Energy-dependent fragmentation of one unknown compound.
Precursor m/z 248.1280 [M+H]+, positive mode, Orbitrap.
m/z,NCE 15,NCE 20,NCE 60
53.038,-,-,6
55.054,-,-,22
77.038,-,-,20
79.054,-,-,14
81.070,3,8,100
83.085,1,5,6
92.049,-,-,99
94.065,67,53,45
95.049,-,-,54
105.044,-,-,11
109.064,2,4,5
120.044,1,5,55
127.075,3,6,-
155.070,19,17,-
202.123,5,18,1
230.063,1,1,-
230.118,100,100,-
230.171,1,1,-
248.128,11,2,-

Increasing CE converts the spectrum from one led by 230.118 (C14H16NO2+) to one led by 81.070 (C6H9+).
Fragments	230.118 C14H16NO2+; 202.123 C13H16NO+; 155.070 C8H11O3+; 120.044 C7H6NO+; 95.049 C6H7O+; 94.065 C6H8N+; 92.049 C6H6N+; 81.070 C6H9+
Formula	C14H17NO3
Smiles	O=C(O)C1CCCCC1C(=O)Nc1ccccc1
